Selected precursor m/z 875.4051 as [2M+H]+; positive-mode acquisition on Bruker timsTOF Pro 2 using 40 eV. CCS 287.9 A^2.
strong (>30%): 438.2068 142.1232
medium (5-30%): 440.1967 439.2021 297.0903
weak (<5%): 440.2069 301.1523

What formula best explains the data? C21H31N3O5S
Give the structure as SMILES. CCN(CC)S(=O)(=O)c1cccc(C(=O)NCC(=O)N2CCCC3COCCC32)c1
